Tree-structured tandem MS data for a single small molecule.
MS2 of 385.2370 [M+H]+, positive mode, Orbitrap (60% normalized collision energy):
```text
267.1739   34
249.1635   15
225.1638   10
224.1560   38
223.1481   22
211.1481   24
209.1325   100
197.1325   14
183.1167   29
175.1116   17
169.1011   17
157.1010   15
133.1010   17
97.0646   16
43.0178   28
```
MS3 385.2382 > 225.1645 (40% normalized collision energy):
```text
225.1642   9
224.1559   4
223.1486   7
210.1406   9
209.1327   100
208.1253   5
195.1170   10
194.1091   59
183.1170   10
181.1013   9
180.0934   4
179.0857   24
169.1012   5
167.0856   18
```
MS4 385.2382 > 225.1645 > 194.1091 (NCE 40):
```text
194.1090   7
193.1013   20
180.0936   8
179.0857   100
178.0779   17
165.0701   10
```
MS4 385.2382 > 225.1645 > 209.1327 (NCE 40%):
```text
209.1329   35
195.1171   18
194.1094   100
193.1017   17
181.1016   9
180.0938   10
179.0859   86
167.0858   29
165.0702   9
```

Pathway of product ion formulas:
C24H33O4+ -(C7H12O4)-> C17H21+ -(C2H7)-> C15H14+
C24H33O4+ -(C7H12O4)-> C17H21+ -(CH4)-> C16H17+
{"formula": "C24H32O4", "class": "Pregnane steroids", "name": "Megestrol acetate", "smiles": "CC(=O)OC1(C(C)=O)CCC2C3C=C(C)C4=CC(=O)CCC4(C)C3CCC21C"}
